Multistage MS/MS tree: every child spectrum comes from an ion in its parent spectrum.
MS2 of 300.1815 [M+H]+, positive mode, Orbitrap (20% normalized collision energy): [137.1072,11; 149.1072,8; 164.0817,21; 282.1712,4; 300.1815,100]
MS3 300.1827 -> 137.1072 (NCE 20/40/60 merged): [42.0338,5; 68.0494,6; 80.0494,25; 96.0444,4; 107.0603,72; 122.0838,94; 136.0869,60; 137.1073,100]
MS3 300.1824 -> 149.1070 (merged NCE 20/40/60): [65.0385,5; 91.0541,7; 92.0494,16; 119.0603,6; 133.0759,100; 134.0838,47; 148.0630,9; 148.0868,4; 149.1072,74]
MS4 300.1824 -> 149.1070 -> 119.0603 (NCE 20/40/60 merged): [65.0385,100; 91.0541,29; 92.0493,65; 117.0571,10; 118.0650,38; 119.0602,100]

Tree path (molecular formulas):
C16H22N5O+ -(C8H9N3O)-> C8H13N2+
C16H22N5O+ -(C7H9N3O)-> C9H13N2+ -(C2H6)-> C7H7N2+
Give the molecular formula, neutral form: C16H21N5O. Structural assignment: Cc1nc2n(n1)CC(C(=O)Nc1ccccc1N(C)C)CC2.
